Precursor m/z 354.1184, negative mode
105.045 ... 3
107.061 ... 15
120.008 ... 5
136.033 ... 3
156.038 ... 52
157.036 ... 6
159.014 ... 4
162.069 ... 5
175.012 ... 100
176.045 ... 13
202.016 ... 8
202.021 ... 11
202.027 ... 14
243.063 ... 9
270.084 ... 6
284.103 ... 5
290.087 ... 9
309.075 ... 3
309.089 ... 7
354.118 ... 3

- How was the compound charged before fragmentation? [M-H]-
- Neutral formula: C15H16F3N5O2
- Fragmentation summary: 176.045 C8H6N3O2-, 156.038 C6H4F2N3-, 120.008 C6H2NO2-, 107.061 C6H7N2-, 105.045 C6H5N2-
- 2D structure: CC1Cc2c(C(=O)NCc3ncc(C(F)(F)F)cn3)n[nH]c2C(C)O1
- Instrument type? Bruker timsTOF Pro 2
- Which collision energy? 40 eV
- CCS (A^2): 195.3
